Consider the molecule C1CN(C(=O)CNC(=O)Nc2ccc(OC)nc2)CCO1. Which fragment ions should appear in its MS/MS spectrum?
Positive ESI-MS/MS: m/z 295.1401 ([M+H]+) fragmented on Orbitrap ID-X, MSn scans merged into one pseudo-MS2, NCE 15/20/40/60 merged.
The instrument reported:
208.0717: 3 / 151.0501: 100 / 145.0971: 81 / 137.0345: 24 / 136.0267: 40 / 119.0239: 5 / 108.0317: 22 / 88.0756: 31 / 82.0286: 14 / 80.0368: 20 / 76.0181: 7 / 70.0650: 5 / 64.0181: 3 / 53.0260: 4 / 52.0182: 3
